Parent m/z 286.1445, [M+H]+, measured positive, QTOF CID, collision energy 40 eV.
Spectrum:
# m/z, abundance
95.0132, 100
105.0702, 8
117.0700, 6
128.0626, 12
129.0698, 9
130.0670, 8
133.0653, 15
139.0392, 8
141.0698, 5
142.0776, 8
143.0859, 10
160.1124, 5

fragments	143.0859 C11H11+, 133.0653 C9H9O+, 129.0698 C10H9+, 128.0626 C10H8+, 95.0132 C5H3O2+
formula	C17H19NO3
groups	amide, benzene ring, morpholine, furan
smiles	CCc1ccc(C2CN(C(=O)c3ccco3)CCO2)cc1
